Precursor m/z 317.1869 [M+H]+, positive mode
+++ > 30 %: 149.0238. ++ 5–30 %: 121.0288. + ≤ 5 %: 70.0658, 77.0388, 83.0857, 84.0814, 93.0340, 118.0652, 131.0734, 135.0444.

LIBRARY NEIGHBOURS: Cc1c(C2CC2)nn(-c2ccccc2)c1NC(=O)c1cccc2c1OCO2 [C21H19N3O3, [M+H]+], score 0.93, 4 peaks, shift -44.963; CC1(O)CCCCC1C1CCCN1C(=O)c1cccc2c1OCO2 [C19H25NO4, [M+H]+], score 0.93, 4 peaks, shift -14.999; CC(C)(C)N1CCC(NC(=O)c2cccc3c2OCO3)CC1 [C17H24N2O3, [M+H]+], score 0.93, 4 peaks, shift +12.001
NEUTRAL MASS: 316.1787
FORMULA: C18H24N2O3
FRAGMENTS: 149.0238 C8H5O3+; 121.0288 C7H5O2+
SMILES: O=C(NC1CCN(CC2CCCC2)C1)c1cccc2c1OCO2
INSTRUMENT: Bruker timsTOF Pro 2
COLLISION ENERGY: 60 eV
CCS: 179.9
